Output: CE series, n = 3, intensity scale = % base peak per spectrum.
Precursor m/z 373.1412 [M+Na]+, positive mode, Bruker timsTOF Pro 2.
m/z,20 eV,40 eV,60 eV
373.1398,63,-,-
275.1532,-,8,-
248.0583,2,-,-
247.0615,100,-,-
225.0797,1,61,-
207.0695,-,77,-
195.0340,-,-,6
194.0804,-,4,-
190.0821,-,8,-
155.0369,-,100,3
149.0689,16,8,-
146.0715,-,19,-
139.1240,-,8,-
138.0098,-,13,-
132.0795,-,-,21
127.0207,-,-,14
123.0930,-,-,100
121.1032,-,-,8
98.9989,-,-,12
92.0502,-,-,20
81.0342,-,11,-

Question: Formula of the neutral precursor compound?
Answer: C17H23ClN4O2
Question: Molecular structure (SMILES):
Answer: CCCC(=O)Nc1ccc(Cl)c(NCc2noc(C(C)(C)C)n2)c1
